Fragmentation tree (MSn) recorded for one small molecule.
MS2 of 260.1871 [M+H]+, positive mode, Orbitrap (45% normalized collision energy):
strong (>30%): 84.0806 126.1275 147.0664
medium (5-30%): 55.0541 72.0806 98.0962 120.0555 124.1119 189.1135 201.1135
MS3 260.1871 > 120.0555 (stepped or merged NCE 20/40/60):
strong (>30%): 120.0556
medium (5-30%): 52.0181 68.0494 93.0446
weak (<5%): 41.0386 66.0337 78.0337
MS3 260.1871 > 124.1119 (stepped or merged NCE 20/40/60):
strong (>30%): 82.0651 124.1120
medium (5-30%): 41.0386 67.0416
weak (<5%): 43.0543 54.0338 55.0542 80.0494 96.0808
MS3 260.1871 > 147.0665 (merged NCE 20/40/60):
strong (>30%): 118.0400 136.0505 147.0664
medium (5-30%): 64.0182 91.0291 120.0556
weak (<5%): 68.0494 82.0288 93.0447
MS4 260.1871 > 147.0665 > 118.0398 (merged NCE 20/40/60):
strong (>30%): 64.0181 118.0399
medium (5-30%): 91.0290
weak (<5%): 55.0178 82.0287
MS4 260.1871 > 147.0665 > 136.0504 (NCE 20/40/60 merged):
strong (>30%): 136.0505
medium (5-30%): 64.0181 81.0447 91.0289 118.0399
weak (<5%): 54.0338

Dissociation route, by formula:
C14H22N5+ -(C8H16N2)-> C6H6N3+
C14H22N5+ -(C6H8N4)-> C8H14N+
C14H22N5+ -(C7H15N)-> C7H7N4+ -(CH3N)-> C6H4N3+
Formula: C14H21N5
What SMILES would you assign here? CCCN1CCC(CNc2nccc3[nH]cnc23)C1
